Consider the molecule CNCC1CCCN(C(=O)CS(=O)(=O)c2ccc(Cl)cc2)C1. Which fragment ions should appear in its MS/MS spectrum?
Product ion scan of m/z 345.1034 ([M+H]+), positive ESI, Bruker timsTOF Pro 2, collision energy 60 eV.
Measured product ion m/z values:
strong (>30%): 82.0658 98.0971 110.9999
medium (5-30%): 70.0658 79.0543 81.0702 84.0812 96.0820 97.0891 110.0973 112.0765 126.0917 139.0065 174.9623
weak (<5%): 74.0153 75.0236 83.0733 120.0813 124.0754
Collision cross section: 175.3
